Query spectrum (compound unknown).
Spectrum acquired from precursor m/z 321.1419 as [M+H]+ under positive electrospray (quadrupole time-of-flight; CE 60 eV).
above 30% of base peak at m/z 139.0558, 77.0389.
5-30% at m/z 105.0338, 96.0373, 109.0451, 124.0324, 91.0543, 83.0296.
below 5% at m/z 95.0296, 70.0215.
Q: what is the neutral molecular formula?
C17H18F2N2O2
Annotation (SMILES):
COc1ccc(CN(C)C(=O)NCc2ccc(F)cc2)cc1F
